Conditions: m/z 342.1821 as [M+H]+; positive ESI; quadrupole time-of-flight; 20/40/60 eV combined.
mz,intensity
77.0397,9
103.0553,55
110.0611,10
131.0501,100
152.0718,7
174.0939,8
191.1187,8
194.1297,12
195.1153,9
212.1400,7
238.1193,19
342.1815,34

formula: C19H23N3O3
smiles: Cc1noc(C)c1CCC(=O)N1CCNC(=O)CC1c1ccccc1
